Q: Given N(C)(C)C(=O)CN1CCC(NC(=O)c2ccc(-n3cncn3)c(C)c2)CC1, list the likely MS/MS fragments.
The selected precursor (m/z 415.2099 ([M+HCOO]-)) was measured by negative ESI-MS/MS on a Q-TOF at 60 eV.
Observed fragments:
{68.024, 174} [C2H2N3-]  {130.052, 154}  {131.064, 63}  {157.067, 121} [C11H9O-]  {158.072, 999} [C9H8N3-]  {267.123, 79} [C15H15N4O-]
CCS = 210.3
